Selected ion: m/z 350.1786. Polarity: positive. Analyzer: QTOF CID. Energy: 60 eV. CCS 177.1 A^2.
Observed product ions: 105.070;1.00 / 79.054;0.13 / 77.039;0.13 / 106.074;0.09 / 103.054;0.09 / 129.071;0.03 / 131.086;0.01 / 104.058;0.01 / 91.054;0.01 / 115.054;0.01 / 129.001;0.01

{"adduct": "[M+H]+", "formula": "C19H27NO3S", "smiles": "C1C(C(=O)N(CC)C(Cc2ccc(C)cc2)C2CC2)CCS1(=O)=O"}
